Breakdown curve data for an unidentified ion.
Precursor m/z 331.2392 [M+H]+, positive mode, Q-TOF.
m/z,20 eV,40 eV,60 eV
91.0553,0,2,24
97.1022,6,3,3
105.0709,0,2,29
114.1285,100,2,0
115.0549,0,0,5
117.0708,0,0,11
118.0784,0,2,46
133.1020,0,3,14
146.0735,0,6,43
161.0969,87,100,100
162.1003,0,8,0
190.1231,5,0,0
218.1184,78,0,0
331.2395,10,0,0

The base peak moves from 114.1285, C7H16N+, at the lowest energy to 161.0969, C11H13O+, at the highest.
Formula: C20H30N2O2
Smiles: CC1CCC(NC(=O)CNC(=O)c2ccc(C(C)(C)C)cc2)CC1
